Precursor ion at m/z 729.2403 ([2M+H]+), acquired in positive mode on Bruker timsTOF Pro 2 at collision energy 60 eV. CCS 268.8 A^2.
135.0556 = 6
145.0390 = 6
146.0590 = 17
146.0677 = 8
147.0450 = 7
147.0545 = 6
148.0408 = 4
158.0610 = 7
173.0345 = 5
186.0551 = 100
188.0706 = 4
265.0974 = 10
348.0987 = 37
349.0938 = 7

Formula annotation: C19H16N4O4. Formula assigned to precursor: C38H33N8O8+. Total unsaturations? 14. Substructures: amide; urea; benzene ring. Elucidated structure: NC(=O)Nc1cccc(NC(=O)c2cc(-c3ccc4c(c3)CCO4)no2)c1.
